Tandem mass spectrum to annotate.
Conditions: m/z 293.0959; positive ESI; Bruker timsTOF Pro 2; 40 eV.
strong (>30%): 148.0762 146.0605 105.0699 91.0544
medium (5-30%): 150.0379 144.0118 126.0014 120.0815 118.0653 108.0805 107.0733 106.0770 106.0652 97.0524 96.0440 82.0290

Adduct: [M+H]+
Fragments: 148.0762 C9H10NO+, 146.0605 C9H8NO+, 144.0118 C5H6NO2S+, 118.0653 C8H8N+, 108.0805 C7H10N+, 107.0733 C7H9N+, 97.0524 C5H7NO+, 91.0544 C7H7+
Formula: C14H16N2O3S
Rdbe: 8
Groups: amide; benzene ring
Smiles: Cc1ccc(NC(=O)CS(=O)Cc2cc(C)on2)cc1
